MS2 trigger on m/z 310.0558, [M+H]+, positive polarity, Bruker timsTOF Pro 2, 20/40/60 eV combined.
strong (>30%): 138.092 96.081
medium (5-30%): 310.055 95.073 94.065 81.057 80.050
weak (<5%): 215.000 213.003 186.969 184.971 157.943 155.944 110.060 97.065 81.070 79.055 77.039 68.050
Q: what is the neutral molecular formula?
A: C13H16BrN3O
Q: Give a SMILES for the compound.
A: Cc1noc(C)c1C(C)CNc1ccc(Br)cn1
